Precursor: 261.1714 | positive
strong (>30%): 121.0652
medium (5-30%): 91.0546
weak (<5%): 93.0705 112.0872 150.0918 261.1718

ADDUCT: [M+H]+
NEUTRAL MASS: 260.1637
FORMULA: C14H20N4O
DIAGNOSTIC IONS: 91.0546 = benzyl/tropylium
GROUPS: methoxy, secondary amine, benzene ring
SMILES: COc1ccccc1CNCc1ncnn1C(C)C
INSTRUMENT: Bruker timsTOF Pro 2
COLLISION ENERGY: 20 eV
CCS: 161.2
